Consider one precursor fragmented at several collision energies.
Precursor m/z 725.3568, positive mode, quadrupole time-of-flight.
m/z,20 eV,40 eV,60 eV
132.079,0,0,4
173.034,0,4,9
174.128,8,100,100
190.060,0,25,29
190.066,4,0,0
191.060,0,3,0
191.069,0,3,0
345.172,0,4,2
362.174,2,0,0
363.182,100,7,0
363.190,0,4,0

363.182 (C21H23N4O2+) rules the low-energy spectrum, and 174.128 (C12H16N+) rules the high-energy one.
{"adduct": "[2M+H]+", "fragments": "363.182 C21H23N4O2+; 190.060 C9H8N3O2+; 174.128 C12H16N+", "formula": "C21H22N4O2", "smiles": "CC(NC(=O)c1n[nH]c2ccccc2c1=O)c1cccc(N2CCCC2)c1"}
